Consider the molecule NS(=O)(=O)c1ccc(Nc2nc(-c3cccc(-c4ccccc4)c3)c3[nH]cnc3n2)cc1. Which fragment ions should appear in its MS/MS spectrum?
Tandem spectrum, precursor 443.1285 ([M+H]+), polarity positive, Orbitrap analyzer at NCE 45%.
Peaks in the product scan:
mass/charge	RelativeIntensity [%]
362.1398	100
378.1352	40
443.1283	11
363.1474	4
